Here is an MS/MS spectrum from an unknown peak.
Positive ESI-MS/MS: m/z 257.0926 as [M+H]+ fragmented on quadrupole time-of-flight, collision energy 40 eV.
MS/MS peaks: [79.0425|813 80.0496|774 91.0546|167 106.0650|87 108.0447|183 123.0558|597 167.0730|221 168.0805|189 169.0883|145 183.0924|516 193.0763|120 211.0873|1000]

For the [M+H]+ case the neutral comes to 257.0926 - 1.0073 = 256.0853 Da.
For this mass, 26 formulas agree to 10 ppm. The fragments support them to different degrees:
C14H12N2O3 +2.1 ppm, 100%
C11H13FN2O4 -2.4 ppm, 100%
C7H9FN8O2 +8.1 ppm, 98%
Result: C14H12N2O3 (+2.1 ppm, RDBE 10). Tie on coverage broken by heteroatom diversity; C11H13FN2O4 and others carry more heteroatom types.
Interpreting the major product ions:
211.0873 C13H11N2O+, loss of formic acid (or H2O + CO) (CH2O2)
183.0924 C12H11N2+, loss of C2H2O3
123.0558 C6H7N2O+, loss of C8H6O2
108.0447 C6H6NO+, loss of C8H7NO2
91.0546 C7H7+, loss of C7H6N2O3; benzyl/tropylium
80.0496 C5H6N+, loss of C9H7NO3
79.0425 C5H5N+, loss of C9H8NO3
Substructures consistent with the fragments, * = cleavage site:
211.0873 *C(NC(=O)c1ccncc1)c1ccccc1
123.0558 *NC(=O)c1ccncc1
108.0447 *C(=O)c1ccncc1
91.0546 *C(*)c1ccccc1
Result: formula C14H12N2O3, SMILES O=C(NC(C(=O)O)c1ccccc1)c1ccncc1
